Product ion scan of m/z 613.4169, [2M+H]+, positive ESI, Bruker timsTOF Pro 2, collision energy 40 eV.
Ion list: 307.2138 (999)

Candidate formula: C16H26N4O2. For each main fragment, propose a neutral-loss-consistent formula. 307.2138 C16H27N4O2+. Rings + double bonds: 6.
